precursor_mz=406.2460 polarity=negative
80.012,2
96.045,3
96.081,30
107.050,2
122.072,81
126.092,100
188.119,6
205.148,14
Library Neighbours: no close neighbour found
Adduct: [M+HCOO]-
Neutral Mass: 361.2478
Formula: C19H31N5O2
Rdbe: 7
Smiles: c1c(CC)ncnc1N1CCC(NC(=O)N2CCCCC2CCO)CC1
Instrument: Bruker timsTOF Pro 2
Collision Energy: 60 eV
Ccs: 205.9
